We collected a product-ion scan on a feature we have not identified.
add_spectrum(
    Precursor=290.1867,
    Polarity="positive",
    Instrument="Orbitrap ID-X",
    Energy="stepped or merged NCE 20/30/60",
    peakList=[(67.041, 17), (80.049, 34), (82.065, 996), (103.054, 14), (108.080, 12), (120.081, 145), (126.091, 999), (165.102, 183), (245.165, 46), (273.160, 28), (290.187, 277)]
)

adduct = [M+H]+
neutral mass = 289.1790
precursor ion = C16H24N3O2+
fragments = 165.102 C9H13N2O+, 126.091 C7H12NO+, 82.065 C5H8N+
diagnostic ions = 120.081 = phenylalanine immonium
formula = C16H23N3O2
rdbe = 7
groups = amide, secondary amine, benzene ring, pyrrolidine
smiles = C1CC(CCC(=O)NC(Cc2ccccc2)C(N)=O)CN1
name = 3-phenyl-2-[3-(pyrrolidin-3-yl)propanamido]propanamide
